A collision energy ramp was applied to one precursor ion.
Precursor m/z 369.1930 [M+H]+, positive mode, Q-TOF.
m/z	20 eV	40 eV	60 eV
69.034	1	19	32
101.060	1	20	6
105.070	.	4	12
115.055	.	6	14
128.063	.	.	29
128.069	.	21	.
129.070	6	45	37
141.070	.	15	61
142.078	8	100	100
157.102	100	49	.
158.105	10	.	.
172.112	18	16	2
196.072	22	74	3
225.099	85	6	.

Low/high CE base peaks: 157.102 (C12H13+) / 142.078 (C11H10+).
Question: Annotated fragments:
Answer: 225.099 C9H13N4O3+, 196.072 C8H10N3O3+, 172.112 C12H14N+, 157.102 C12H13+, 142.078 C11H10+, 141.070 C11H9+, 129.070 C10H9+, 128.063 C10H8+
Question: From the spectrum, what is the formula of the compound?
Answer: C20H24N4O3
Question: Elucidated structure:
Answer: COC1COCC1n1cc(C(=O)N2CC=C(c3ccccc3C)CC2)nn1
